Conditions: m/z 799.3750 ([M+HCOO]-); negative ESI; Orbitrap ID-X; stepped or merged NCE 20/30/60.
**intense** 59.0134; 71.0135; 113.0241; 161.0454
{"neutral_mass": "754.3776", "formula": "C38H58O15", "fragments": "161.0454 C6H9O5-, 113.0241 C5H5O3-, 71.0135 C3H3O2-, 59.0134 C2H3O2-", "class": "Steroids and steroid derivatives / Steroid lactones", "groups": "ester, lactone, alcohol, methoxy, steroid-type tetracycle", "smiles": "COC1C(O)C(C)OC(OC2C(CO)OC(OC3CC4CCC5C(CCC6(C)C(C7=CC(=O)OC7)CCC56O)C4(C)C(OC(C)=O)C3)C(O)C2O)C1O"}
